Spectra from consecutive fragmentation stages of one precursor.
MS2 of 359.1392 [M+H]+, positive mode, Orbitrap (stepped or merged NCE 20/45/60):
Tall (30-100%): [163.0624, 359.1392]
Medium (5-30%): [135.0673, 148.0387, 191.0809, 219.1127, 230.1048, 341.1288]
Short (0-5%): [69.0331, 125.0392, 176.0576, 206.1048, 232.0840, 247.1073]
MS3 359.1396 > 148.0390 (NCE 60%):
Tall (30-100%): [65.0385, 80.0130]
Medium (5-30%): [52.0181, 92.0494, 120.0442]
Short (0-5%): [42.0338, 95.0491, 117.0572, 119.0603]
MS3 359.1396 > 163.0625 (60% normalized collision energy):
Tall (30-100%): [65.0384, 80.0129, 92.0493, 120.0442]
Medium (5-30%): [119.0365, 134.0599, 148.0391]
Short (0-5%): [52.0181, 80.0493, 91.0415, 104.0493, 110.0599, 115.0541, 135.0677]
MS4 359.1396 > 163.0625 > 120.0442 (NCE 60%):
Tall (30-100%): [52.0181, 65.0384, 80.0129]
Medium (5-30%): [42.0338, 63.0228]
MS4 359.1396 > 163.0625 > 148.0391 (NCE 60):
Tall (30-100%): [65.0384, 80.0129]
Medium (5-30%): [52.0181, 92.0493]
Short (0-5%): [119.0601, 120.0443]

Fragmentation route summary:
C19H20FN2O4+ -(C11H14FNO2)-> C8H6NO2+
C19H20FN2O4+ -(C10H11FNO2)-> C9H9NO2+ -(C2H3O)-> C7H6NO+
C19H20FN2O4+ -(C10H11FNO2)-> C9H9NO2+ -(CH3)-> C8H6NO2+
Formula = C19H19FN2O4
Smiles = COc1ccc(NC(=O)COc2ccccc2F)cc1N1CCCC1=O
